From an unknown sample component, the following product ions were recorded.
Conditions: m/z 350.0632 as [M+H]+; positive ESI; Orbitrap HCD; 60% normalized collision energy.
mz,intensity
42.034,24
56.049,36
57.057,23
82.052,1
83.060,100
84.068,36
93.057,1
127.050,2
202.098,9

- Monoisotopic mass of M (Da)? 349.0555
- Annotated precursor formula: C15H16N3O3S2+
- What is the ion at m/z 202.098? C11H12N3O+
- Assigned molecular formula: C15H15N3O3S2
- Molecular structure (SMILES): Cc1c(NS(=O)(=O)c2cccs2)c(=O)n(-c2ccccc2)n1C
